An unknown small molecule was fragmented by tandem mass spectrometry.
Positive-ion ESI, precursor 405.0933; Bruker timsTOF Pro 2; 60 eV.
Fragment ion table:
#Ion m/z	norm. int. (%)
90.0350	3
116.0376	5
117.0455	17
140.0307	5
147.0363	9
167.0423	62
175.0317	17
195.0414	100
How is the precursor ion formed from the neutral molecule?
[M+H]+
Molecule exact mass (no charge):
404.0852
m/z 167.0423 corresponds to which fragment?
C8H5F2N2+
Which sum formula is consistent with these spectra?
C19H15ClF2N4O2
What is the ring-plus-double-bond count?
13
Elucidated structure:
O=C(NC1CCN(c2cccc(Cl)c2)C1=O)c1ccc2[nH]c(C(F)F)nc2c1
